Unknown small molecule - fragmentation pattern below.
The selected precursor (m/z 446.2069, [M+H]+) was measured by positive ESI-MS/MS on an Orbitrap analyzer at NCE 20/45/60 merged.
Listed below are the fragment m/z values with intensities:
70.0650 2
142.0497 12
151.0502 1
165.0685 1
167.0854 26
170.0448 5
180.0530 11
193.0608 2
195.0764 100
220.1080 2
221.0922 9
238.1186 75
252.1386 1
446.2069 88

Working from [M+H]+: M = 446.2069 - 1.0073 = 445.1996 Da.
My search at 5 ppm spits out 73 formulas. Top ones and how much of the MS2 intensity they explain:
C16H25F2N9O4 -0.3 ppm, 99%
C24H29F2N3OS -0.7 ppm, 98%
C20H28N7O3P +1.1 ppm, 97%
C26H27N3O4 -1.2 ppm, 99%
C17H29FN7O4P -1.4 ppm, 99%
Rather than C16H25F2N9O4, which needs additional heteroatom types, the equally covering C26H27N3O4 is selected (-1.2 ppm, RDBE 15).
Subformula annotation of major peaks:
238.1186 C11H16N3O3+, loss of C15H12O
221.0922 C11H13N2O3+, loss of C15H15NO
195.0764 C9H11N2O3+, loss of C17H17NO
180.0530 C8H8N2O3+, loss of C18H20NO
167.0854 C13H11+, loss of C13H17N3O4
Spectrum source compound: COc1cn2c(cc1=O)C(=O)N(CCNC(=O)CC(c1ccccc1)c1ccccc1)CC2, C26H27N3O4.
